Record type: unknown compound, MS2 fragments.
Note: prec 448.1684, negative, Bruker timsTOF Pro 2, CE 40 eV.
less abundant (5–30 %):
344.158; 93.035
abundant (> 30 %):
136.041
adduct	[M+HCOO]-
precursor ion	C22H24F2N3O5-
formula	C21H23F2N3O3
groups	amide; tertiary amine; benzene ring; piperidine; aryl fluoride
name	4-[({1-[(3,4-difluorophenyl)methyl]piperidin-4-yl}carbamoyl)methoxy]benzamide
smiles	NC(=O)c1ccc(OCC(=O)NC2CCN(Cc3ccc(F)c(F)c3)CC2)cc1
